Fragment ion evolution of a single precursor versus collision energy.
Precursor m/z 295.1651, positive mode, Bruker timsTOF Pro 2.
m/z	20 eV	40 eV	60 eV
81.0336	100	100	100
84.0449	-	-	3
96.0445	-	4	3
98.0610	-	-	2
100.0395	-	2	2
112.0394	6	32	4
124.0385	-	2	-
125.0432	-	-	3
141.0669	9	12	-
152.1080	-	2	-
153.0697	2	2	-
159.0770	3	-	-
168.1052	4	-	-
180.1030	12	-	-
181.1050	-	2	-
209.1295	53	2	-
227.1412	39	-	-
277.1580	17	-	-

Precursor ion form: [M+H]+
What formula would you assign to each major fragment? 277.1580 C15H21N2O3+, 227.1412 C11H19N2O3+, 209.1295 C11H17N2O2+, 180.1030 C10H14NO2+, 141.0669 C6H9N2O2+, 112.0394 C5H6NO2+, 81.0336 C5H5O+
Best-fit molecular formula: C15H22N2O4
Tentative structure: o1cccc1CN1CC(C(=O)NCC(C)(O)CC)CC1=O
